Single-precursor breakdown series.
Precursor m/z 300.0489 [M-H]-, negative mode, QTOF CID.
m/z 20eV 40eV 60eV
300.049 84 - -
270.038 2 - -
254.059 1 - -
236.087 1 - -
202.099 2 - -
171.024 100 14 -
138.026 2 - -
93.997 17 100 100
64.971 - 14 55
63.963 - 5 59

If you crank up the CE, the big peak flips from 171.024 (C6H7N2O2S-) to 93.997 (CH4NO2S-).
Question: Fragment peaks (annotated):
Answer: 171.024 C6H7N2O2S-; 93.997 CH4NO2S-; 64.971 HO2S-; 63.963 O2S-
Question: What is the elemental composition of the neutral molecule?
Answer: C11H15N3O3S2
Question: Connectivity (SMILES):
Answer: CNS(=O)(=O)c1ccc(C(=O)NCC2CSC2)cn1
Question: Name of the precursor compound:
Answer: 6-(methylsulfamoyl)-N-[(thietan-3-yl)methyl]pyridine-3-carboxamide
